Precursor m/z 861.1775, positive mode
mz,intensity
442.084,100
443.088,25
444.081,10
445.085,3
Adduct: [2M+Na]+
Neutral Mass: 419.0940
Formula: C22H17N3O4S
Precursor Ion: C44H34N6NaO8S2+
Instrument: Bruker timsTOF Pro 2
Collision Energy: 20 eV
Ccs: 276.4
